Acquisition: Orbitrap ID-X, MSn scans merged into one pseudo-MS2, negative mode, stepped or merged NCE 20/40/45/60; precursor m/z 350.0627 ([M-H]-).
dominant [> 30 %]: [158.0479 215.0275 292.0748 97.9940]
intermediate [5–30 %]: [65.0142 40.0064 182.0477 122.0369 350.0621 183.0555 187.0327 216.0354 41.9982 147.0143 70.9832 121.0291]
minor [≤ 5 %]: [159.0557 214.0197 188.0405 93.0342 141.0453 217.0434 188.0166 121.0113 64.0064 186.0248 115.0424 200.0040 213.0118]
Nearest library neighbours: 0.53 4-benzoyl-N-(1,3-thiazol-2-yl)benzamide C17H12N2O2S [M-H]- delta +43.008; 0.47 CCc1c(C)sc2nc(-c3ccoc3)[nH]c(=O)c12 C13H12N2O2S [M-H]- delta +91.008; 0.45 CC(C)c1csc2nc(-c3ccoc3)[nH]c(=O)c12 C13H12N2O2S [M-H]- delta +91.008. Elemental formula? C15H17N3O3S2. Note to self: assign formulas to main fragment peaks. 215.0275 C11H7N2OS-, 187.0327 C10H7N2S-, 97.9940 C3H2N2S-. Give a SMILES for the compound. Cc1ccc(C(=O)Nc2nccs2)cc1S(=O)(=O)N1CCCC1.
